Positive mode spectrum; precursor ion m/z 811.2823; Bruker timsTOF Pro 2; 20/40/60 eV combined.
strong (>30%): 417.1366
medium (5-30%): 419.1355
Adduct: [2M+Na]+
Neutral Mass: 394.1463
Formula: C21H22N4O2S
